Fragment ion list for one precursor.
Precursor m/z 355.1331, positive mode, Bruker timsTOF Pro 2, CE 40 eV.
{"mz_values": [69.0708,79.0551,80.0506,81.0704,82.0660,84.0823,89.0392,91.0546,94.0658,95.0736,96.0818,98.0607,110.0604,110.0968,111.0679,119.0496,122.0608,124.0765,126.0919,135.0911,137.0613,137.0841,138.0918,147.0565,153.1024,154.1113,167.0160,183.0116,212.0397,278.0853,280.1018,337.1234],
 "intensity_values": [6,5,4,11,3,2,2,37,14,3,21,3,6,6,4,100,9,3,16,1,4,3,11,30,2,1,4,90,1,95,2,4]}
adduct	[M+H]+
precursor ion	C16H23N2O5S+
formula	C16H22N2O5S
rdbe	7
smiles	N(C)C(=O)CC1(O)CCCN(S(=O)(=O)c2ccc3c(c2)COC3)C1
